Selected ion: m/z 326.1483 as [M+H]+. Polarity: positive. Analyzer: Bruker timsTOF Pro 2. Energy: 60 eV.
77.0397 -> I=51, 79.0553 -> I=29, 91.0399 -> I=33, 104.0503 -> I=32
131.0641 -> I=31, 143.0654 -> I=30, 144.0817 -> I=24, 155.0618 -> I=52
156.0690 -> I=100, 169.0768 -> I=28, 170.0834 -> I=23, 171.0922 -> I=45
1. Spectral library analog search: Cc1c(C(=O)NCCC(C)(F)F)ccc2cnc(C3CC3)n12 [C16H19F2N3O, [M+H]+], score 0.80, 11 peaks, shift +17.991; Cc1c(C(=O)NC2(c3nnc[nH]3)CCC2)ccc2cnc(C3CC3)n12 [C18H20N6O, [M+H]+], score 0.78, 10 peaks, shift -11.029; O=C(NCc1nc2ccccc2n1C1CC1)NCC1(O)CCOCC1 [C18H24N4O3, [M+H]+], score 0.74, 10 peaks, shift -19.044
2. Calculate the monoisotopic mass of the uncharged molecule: 325.1402
3. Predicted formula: C16H18F3N3O
4. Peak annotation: 171.0922 C11H11N2+; 170.0834 C11H10N2+
5. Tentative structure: Cc1c(C(=O)NC(C)(C)C(F)(F)F)ccc2cnc(C3CC3)n12
6. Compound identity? 3-cyclopropyl-5-methyl-N-(1,1,1-trifluoro-2-methylpropan-2-yl)imidazo[1,5-a]pyridine-6-carboxamide
